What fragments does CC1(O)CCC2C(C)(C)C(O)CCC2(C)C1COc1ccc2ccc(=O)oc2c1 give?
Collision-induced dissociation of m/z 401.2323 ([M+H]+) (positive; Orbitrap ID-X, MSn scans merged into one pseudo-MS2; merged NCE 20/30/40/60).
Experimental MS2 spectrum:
strong (>30%): 107.0491 163.0390 [C9H7O3+] 203.1795 [C15H23+]
medium (5-30%): 77.0385 [C6H5+] 79.0541 [C6H7+] 91.0542 [C7H7+] 95.0491 [C6H7O+] 95.0854 [C7H11+] 105.0698 [C8H9+] 107.0854 [C8H11+] 109.1011 [C8H13+] 119.0491 [C8H7O+] 119.0855 [C9H11+] 133.1012 [C10H13+] 147.1168 [C11H15+] 365.2107 [C24H29O3+]
